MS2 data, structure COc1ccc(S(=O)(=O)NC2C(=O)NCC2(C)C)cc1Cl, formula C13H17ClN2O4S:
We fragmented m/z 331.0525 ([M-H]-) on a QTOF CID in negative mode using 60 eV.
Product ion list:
**over 30%** 125.9879 111.0004 [C6H4Cl-]
**5 to 30%** 141.9829 167.0254
**up to 5%** 127.0880 [C6H11N2O-] 168.0352 140.9994 189.9491 [C6H3ClO3S-]
CCS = 175.5
